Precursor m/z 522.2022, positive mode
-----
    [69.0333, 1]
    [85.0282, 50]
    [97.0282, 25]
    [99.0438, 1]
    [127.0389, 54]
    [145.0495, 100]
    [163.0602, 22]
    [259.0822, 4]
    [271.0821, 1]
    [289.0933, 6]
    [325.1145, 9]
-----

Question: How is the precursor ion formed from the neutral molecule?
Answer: [M+NH4]+
Question: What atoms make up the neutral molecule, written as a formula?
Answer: C18H32O16
Question: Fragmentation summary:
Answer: 145.0495 C6H9O4+; 127.0389 C6H7O3+; 85.0282 C4H5O2+
Question: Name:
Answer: Melezitose
Question: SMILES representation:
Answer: OCC1OC(OC2C(O)C(CO)OC2(CO)OC2OC(CO)C(O)C(O)C2O)C(O)C(O)C1O
Question: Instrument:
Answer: Orbitrap ID-X
Question: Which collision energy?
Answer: NCE 15
